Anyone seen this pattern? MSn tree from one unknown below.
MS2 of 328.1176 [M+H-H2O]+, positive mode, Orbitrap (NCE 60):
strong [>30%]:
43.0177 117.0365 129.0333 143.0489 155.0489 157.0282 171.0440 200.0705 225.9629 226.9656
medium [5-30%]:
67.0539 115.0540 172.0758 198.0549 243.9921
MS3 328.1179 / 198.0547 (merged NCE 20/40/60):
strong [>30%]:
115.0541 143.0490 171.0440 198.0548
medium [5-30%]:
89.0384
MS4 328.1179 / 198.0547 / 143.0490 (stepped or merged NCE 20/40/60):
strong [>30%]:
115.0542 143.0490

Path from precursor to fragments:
C18H18NO5+, minus C6H10O3 gives C12H8NO2+, minus C2HNO gives C10H7O+
{"formula": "C18H19NO6", "smiles": "CC1=C(C(=O)OCC2CCCO2)C2(O)C(=O)c3ccccc3C2(O)N1"}
